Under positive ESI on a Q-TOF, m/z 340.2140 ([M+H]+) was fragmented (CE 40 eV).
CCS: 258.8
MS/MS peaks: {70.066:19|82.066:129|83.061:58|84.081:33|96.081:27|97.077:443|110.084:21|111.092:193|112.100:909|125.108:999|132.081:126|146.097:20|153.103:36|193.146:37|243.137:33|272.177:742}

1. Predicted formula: C19H25N5O
2. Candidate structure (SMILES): O=C(CN1CCN(CCn2ccnc2)CC1)N1CCc2ccccc21
